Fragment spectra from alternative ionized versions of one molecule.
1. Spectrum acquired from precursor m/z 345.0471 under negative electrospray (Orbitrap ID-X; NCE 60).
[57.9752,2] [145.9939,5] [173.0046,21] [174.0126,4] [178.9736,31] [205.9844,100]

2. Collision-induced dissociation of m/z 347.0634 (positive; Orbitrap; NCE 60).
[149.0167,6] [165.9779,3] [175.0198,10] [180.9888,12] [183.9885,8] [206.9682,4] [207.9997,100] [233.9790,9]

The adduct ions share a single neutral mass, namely 346.0544 from 345.0471 as [M-H]-; 346.0561 from 347.0634 as [M+H]+.
1. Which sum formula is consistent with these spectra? C15H14N4O2S2
2. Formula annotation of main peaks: from the [M-H]- precursor, 205.9844 C8H4N3S2-
3. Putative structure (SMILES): C=CC1OCCC1NC(=O)Nc1nc2ccc3scnc3c2s1
